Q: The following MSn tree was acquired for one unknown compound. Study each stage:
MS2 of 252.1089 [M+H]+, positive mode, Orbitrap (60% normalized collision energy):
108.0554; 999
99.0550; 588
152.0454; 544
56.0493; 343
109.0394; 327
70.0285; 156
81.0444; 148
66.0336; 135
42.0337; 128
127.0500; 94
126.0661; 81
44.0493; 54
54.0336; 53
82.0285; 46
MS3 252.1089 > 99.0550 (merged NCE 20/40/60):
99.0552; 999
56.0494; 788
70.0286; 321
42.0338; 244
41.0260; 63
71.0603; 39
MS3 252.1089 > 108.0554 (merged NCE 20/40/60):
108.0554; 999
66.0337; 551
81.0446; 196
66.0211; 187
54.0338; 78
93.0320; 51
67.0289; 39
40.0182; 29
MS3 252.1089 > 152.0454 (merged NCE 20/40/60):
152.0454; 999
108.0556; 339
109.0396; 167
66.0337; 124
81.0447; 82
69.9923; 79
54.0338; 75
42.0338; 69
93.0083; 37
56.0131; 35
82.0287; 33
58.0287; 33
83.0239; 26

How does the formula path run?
C10H14N5O3+ -(C6H7N3O2)-> C4H7N2O+
C10H14N5O3+ -(C5H8N2O3)-> C5H6N3+
C10H14N5O3+ -(C4H8N2O)-> C6H6N3O2+
1. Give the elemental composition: C10H13N5O3
2. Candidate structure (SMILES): COc1nccc(NC(=O)N2CCNC(=O)C2)n1
